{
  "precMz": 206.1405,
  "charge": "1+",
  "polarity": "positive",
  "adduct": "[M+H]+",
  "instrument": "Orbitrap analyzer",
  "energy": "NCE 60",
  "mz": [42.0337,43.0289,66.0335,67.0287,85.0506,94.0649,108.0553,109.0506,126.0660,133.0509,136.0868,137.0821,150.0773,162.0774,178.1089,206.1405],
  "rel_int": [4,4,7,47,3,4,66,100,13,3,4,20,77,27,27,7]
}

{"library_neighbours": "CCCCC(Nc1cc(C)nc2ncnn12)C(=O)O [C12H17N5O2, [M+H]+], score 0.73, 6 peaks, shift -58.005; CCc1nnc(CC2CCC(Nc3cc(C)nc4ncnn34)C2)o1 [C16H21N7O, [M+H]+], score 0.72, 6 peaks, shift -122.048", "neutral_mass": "205.1327", "formula": "C10H15N5", "precursor_ion": "C10H16N5+", "smiles": "CCN(CC)c1cc(C)nc2ncnn12", "name": "trapidil"}
